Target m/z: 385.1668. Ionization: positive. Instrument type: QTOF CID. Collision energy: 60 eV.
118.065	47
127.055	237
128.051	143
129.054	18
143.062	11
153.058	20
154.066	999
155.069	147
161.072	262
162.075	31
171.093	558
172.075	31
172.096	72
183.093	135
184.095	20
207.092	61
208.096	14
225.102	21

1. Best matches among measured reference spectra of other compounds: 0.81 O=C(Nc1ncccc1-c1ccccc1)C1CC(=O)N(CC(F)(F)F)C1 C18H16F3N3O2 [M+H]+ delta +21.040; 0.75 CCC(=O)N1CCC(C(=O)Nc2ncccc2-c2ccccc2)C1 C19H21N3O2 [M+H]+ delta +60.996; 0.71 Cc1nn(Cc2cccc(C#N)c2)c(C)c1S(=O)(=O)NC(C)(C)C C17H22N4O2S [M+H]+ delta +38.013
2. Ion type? [M+H]+
3. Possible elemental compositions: C21H25N2O3P (-2.0 ppm), C23H20N4O2 (+2.3 ppm), C19H28O6S (-3.0 ppm), C13H26FN4O6P (+5.5 ppm), C16H27ClF2N2O4 (-8.4 ppm); 100 CHNOPSFCl formulas within 10 ppm
4. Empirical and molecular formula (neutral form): C23H20N4O2
5. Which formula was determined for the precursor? C23H21N4O2+
6. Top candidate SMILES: c1cccc(-c2ccc(NC(=O)CCn3cnc4c(C)cccc4c3=O)nc2)c1
